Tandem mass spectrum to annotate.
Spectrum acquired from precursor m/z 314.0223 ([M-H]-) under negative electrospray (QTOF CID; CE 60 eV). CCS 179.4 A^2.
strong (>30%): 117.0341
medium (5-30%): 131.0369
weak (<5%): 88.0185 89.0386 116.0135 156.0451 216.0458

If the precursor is [M-H]-, then M = 314.0223 + 1.0073 = 315.0296 Da.
74 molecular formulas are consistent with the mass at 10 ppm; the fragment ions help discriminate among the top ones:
C15H10NO5P -0.3 ppm, 100%
C16H10ClNO4 -0.8 ppm, 100%
C17H6ClN5 -5.1 ppm, 100%
Coverage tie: C16H10ClNO4 and C17H6ClN5. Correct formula C16H10ClNO4, mass error -0.8 ppm, RDBE 12.
Annotated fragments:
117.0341 C8H5O-, loss of C8H4ClNO3
116.0135 C7H2NO-, loss of C9H7ClO3
The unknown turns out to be 4-(1-benzofuran-3-amido)-2-chlorobenzoic acid; its formula is C16H10ClNO4 and its SMILES is O=C(O)c1ccc(NC(=O)c2coc3ccccc23)cc1Cl.
